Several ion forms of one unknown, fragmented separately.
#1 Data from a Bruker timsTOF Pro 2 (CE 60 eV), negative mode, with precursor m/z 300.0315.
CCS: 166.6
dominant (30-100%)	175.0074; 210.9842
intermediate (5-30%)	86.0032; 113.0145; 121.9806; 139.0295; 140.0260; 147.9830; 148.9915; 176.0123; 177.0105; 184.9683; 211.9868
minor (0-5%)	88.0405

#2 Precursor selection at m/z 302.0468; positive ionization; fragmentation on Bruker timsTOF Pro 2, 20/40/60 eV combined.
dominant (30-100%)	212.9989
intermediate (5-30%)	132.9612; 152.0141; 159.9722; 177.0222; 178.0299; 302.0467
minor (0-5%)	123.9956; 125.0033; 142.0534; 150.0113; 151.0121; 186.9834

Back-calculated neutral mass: 301.0388 from 300.0315 as [M-H]-; 301.0395 from 302.0468 as [M+H]+.
{"formula": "C12H13Cl2N3O2", "fragments": "from the [M+H]+ precursor, 212.9989 C9H7Cl2N2+; 186.9834 C7H5Cl2N2+; 177.0222 C9H6ClN2+", "smiles": "COCC(=O)NC(C)c1nc2cc(Cl)c(Cl)cc2[nH]1"}
